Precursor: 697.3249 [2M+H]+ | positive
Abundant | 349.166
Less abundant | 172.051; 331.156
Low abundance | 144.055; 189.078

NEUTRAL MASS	348.1586
FORMULA	C20H20N4O2
FRAGMENTS	349.166 C20H21N4O2+; 331.156 C20H19N4O+; 172.051 C9H6N3O+
GROUPS	amide, alcohol, benzene ring, pyrrolidine
SMILES	O=C(c1cccc(-n2cncn2)c1)N1CCC(CO)(c2ccccc2)C1
INSTRUMENT	Bruker timsTOF Pro 2
COLLISION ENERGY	stepped 20/40/60 eV
CCS	264.8
